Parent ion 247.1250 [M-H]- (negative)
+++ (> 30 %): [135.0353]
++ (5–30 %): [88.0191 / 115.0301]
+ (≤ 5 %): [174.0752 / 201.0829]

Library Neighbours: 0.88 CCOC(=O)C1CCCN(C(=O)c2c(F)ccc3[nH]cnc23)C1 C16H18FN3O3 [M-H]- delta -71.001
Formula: C14H17FN2O
Precursor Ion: C14H16FN2O-
Fragments: 135.0353 C7H4FN2-; 115.0301 C7H3N2-; 88.0191 C6H2N-
Groups: alcohol, aniline nitrogen, nitrile, benzene ring, aryl fluoride
Smiles: N#Cc1c(F)cccc1NC1(CCO)CCCC1
Instrument: Bruker timsTOF Pro 2
Collision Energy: 40 eV
Ccs: 155.9
